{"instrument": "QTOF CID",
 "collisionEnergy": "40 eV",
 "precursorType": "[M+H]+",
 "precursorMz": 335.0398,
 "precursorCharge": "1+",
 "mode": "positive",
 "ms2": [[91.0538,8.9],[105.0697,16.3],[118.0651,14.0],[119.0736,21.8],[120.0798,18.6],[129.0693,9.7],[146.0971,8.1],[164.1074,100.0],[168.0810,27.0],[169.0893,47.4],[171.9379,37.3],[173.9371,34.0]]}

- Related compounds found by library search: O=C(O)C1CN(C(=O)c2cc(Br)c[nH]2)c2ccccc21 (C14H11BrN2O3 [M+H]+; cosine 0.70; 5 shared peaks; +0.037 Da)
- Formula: C15H15BrN2O2
- Which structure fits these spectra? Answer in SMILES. O=C(c1cc(Br)c[nH]1)N1CCOC(c2ccccc2)C1
